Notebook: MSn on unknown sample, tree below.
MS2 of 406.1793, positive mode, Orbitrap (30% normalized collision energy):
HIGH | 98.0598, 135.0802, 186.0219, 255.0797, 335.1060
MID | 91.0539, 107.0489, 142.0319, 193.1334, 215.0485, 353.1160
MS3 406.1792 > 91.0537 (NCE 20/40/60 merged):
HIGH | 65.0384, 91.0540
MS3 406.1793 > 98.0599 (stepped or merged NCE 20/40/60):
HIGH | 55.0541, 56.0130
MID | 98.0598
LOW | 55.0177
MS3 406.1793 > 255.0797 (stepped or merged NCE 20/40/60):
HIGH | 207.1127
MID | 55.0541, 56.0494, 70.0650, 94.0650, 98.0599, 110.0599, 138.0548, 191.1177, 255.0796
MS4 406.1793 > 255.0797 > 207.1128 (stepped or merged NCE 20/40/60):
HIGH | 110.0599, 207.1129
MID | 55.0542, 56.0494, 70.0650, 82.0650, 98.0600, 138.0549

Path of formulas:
C20H28N3O4S+ -(C13H21N3O4S)-> C7H7+
C20H28N3O4S+ -(C15H20N2O3S)-> C5H8NO+
C20H28N3O4S+ -(C9H13NO)-> C11H15N2O3S+ -(OS)-> C11H15N2O2+
ADDUCT	[M+H]+
FORMULA	C20H27N3O4S
NAME	N-[(4-ETHOXYPHENYL)METHYL]-1,2-DIMETHYL-5-(PYRROLIDINE-1-CARBONYL)-1H-PYRROLE-3-SULFONAMIDE
SMILES	CCOc1ccc(CNS(=O)(=O)c2cc(C(=O)N3CCCC3)n(C)c2C)cc1
